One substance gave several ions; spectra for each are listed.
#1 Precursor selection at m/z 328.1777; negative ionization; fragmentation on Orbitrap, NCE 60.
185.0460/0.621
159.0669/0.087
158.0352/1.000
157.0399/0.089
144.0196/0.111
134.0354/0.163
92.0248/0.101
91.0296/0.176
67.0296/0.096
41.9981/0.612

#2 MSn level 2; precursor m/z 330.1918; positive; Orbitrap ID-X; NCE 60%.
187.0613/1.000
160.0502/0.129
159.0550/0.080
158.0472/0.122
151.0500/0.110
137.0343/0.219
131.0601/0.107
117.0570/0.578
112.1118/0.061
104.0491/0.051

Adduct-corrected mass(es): 329.1850 from 328.1777 as [M-H]-; 329.1845 from 330.1918 as [M+H]+.
{"formula": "C17H23N5O2", "fragments": "from the [M-H]- precursor, 185.0460 C9H5N4O-, 134.0354 C6H4N3O-, 91.0296 C5H3N2-, 67.0296 C3H3N2-, 41.9981 CNO-", "smiles": "C1(C)(COC)CCN(C(=O)Nc2ccc(-n3cccn3)nc2)CC1"}
